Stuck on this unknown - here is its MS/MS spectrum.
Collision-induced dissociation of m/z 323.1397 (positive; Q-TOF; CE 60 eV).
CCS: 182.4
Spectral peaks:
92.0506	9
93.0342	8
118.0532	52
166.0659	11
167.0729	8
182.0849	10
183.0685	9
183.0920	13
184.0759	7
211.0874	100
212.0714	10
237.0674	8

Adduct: [M+H]+
Neutral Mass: 322.1317
Formula: C19H18N2O3
Groups: amide, benzene ring
Smiles: O=C(Nc1ccc(-c2nc3ccccc3o2)cc1)C1CCCOC1
